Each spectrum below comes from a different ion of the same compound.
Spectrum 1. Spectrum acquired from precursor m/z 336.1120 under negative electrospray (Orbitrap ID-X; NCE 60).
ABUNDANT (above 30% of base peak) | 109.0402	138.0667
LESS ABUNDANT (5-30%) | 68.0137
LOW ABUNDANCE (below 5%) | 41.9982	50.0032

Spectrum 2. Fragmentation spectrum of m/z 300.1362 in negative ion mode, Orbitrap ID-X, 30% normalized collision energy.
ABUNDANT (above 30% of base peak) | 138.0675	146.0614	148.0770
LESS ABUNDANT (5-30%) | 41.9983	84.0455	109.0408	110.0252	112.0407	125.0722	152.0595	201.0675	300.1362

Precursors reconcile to 301.1426 from 336.1120 as [M+Cl]-; 301.1435 from 300.1362 as [M-H]-.
Q: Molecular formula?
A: C16H19N3O3
Q: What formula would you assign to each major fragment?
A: from the [M-H]- precursor, 148.0770 C9H10NO-, 146.0614 C9H8NO-, 138.0675 C6H8N3O-, 109.0408 C5H5N2O-, 84.0455 C4H6NO-
Q: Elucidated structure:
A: CCc1onc(C)c1NC(=O)N1CCc2ccc(O)cc2C1
